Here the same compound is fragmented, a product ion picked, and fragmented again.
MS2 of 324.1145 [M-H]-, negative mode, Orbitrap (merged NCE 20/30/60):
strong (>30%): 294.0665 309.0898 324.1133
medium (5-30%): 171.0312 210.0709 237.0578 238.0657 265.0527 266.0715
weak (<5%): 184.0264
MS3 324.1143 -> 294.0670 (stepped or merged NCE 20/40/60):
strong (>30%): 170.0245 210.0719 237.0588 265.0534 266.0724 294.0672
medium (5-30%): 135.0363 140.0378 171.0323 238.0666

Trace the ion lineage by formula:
C18H15FN3O2- -(C2H6)-> C16H9FN3O2-
1. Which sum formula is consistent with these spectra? C18H16FN3O2
2. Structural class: Benzenoids > Phenol ethers > Anisoles
3. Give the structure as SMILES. COc1cc2c(cc1OC)-c1[nH]nc(Nc3cccc(F)c3)c1C2
